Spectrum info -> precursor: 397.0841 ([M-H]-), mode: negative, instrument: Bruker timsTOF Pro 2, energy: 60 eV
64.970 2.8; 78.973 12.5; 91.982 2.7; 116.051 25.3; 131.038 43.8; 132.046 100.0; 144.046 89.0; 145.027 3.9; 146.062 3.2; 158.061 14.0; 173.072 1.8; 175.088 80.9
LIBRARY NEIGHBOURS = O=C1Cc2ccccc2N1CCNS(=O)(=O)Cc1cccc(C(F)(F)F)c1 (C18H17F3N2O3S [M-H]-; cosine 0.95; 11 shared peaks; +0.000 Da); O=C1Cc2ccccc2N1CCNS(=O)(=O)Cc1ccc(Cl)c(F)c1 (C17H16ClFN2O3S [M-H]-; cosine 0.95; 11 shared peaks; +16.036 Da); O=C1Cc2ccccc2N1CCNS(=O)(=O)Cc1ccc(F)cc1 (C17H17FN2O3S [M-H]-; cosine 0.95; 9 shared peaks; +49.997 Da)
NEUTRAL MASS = 398.0912
FORMULA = C18H17F3N2O3S
FRAGMENTS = 175.088 C10H11N2O-; 144.046 C9H6NO-; 132.046 C8H6NO-; 131.038 C8H5NO-; 116.051 C8H6N-
RDBE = 10
NAME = N-[2-(2-oxo-2,3-dihydro-1H-indol-1-yl)ethyl]-1-[2-(trifluoromethyl)phenyl]methanesulfonamide
SMILES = O=C1Cc2ccccc2N1CCNS(=O)(=O)Cc1ccccc1C(F)(F)F
